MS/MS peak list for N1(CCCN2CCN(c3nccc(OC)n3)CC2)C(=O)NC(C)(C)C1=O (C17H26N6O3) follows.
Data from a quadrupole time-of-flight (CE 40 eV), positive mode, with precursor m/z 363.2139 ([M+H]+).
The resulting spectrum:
1) 180.114,5 (C9H14N3O+)
2) 178.098,18 (C9H12N3O+)
3) 169.098,40 (C8H13N2O2+)
4) 152.083,100 (C7H10N3O+)
5) 141.103,18 (C7H13N2O+)
6) 141.067,6 (C6H9N2O2+)
7) 113.071,6 (C5H9N2O+)
CCS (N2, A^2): 190.3
